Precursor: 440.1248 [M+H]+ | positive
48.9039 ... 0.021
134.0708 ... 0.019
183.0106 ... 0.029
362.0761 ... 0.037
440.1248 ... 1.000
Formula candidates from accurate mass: C20H20F3N3O3S (-0.5 ppm), C21H13F4N7 (+1.5 ppm), C28H16F3NO (-2.0 ppm), C17H27ClFN3O3S2 (+2.0 ppm), C16H23ClFN3O8 (+4.0 ppm); 125 CHNOPSFCl formulas within 5 ppm. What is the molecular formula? C20H20F3N3O3S. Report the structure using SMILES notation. O=S(=O)(c1ccc2c(c1)CCO2)N1CCC2CN(c3ccc(C(F)(F)F)cn3)CC21. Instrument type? Orbitrap ID-X. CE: NCE 20%.
